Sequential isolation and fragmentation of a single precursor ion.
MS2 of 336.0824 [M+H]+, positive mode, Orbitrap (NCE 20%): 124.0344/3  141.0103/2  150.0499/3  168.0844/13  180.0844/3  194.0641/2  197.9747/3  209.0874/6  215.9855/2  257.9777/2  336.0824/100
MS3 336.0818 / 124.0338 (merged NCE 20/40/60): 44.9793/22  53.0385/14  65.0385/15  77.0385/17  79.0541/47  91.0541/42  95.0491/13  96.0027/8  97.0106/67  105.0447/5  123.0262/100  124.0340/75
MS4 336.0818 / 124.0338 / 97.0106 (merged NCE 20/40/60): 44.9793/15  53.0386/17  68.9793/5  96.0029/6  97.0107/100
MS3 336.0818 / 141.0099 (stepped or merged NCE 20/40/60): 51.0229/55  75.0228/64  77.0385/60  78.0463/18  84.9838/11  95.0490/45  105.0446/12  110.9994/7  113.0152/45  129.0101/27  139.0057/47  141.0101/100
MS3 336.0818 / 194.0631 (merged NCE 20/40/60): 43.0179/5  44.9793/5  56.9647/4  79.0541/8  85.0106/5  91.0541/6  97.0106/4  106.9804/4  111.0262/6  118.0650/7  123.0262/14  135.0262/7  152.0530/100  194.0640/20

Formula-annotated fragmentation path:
C17H19ClNO2S+, minus C10H11ClNO2 gives C7H8S+, minus C2H3 gives C5H5S+
C17H19ClNO2S+, minus C10H13NOS gives C7H6ClO+
C17H19ClNO2S+, minus C7H7ClO gives C10H12NOS+
FORMULA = C17H18ClNO2S
SMILES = O=C(COc1ccc(Cl)cc1)N1CCC(c2ccsc2)CC1
